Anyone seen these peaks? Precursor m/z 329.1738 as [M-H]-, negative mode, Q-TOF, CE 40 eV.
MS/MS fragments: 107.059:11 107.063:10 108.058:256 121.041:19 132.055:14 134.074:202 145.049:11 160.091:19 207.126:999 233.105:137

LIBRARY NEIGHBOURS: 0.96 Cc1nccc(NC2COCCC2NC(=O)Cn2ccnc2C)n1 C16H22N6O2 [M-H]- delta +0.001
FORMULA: C16H22N6O2
PRECURSOR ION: C16H21N6O2-
SMILES: Cc1nccc(NC2COCCC2NC(=O)Cn2cncc2C)n1
